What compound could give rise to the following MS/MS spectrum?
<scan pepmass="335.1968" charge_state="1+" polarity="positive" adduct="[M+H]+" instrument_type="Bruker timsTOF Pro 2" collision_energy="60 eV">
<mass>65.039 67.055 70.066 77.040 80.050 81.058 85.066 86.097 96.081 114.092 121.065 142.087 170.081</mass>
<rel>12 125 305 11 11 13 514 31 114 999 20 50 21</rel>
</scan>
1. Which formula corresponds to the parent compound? C18H26N2O4
2. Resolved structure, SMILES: CCOc1cccc(CCNC(=O)CN2CCCCC(O)C2=O)c1
3. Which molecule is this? N-[2-(3-ethoxyphenyl)ethyl]-2-(3-hydroxy-2-oxoazepan-1-yl)acetamide
